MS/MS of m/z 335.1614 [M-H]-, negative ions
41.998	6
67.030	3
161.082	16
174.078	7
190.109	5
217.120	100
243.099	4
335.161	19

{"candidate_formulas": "C14H25FN2O6 (-2.9 ppm), C18H20N6O (-3.5 ppm), C12H24F4N2O4 (+4.3 ppm), C18H25FN2OS (+4.5 ppm); 20 CHNOPSFCl formulas within 5 ppm", "formula": "C18H20N6O", "smiles": "Cc1nc(NCCNC(=O)Cc2ccccc2)cc(-n2cccn2)n1", "instrument": "Orbitrap ID-X", "collision_energy": "stepped or merged NCE 20/30/60"}
